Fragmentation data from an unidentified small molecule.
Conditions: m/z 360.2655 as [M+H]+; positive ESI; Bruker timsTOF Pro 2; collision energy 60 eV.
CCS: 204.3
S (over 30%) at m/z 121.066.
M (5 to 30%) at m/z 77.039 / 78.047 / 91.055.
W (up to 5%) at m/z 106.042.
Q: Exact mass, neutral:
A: 359.2573
Q: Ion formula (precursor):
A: C21H34N3O2+
Q: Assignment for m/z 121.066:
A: C8H9O+
Q: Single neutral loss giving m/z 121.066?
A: C13H25N3O
Q: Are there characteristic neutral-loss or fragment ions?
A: 121.066 = methoxybenzyl; 91.055 = benzyl/tropylium; 77.039 = phenyl
Q: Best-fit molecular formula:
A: C21H33N3O2
Q: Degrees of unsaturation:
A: 7
Q: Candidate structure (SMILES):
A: COc1ccc(CN2CCN(CCC(=O)NC3CCCCC3)CC2)cc1
